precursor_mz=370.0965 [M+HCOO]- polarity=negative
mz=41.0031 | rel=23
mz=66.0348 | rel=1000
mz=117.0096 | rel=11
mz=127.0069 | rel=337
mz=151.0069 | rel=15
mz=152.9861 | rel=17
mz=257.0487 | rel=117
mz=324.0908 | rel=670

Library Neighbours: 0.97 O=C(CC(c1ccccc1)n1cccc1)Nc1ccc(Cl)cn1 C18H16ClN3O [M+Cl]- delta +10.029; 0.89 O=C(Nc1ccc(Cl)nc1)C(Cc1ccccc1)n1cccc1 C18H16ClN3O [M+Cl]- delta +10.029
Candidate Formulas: C15H19NO5S (-0.3 ppm), C18H16ClN3O (+0.3 ppm), C16H12FN5O2 (+2.4 ppm), C16H21ClNO2P (-4.8 ppm); 27 CHNOPSFCl formulas within 5 ppm
Formula: C18H16ClN3O
Fragments: 324.0908 C18H15ClN3O-; 257.0487 C14H10ClN2O-; 127.0069 C5H4ClN2-; 66.0348 C4H4N-
Groups: amide, benzene ring, pyridine, aryl chloride
Name: EiM08-39230
Smiles: O=C(CC(c1ccccc1)n1cccc1)Nc1ccc(Cl)nc1
Instrument: Orbitrap ID-X, MSn scans merged into one pseudo-MS2
Collision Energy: merged NCE 15/20/40/60
